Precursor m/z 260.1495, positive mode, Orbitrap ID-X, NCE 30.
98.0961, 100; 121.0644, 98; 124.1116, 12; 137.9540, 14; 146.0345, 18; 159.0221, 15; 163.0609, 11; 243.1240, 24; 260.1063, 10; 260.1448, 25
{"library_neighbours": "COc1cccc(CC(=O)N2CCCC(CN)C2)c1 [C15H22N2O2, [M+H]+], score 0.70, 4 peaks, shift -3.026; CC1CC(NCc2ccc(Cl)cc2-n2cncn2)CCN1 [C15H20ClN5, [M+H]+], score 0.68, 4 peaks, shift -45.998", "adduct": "[M+H]+", "neutral_mass": "259.1433", "formula": "C13H17N5O"}
